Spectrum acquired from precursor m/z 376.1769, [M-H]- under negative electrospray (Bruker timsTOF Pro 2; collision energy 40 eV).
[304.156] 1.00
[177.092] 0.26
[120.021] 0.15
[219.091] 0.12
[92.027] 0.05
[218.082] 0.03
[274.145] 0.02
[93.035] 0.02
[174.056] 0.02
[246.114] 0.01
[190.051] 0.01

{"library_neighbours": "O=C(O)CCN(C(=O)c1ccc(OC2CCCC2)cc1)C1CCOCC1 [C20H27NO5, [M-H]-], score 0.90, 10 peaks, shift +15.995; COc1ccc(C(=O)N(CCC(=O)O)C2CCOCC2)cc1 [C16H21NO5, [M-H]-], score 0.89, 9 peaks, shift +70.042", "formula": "C20H27NO6", "rdbe": "8", "groups": "carboxylic acid; amide; benzene ring", "smiles": "c1cc(C(=O)N(CCC(=O)O)C2CCOCC2)ccc1OCC1CCCO1"}
